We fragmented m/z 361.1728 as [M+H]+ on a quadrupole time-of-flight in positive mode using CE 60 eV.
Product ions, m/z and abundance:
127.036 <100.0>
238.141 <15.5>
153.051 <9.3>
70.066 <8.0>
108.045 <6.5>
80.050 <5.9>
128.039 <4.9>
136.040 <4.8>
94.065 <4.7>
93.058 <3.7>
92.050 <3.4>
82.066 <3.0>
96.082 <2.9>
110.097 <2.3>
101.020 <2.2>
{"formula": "C20H22F2N2O2", "groups": "carboxylic acid; tertiary amine; benzene ring; pyridine; piperidine; aryl fluoride", "smiles": "O=C(O)c1cccnc1CN1CCC(CCc2ccc(F)cc2F)CC1"}
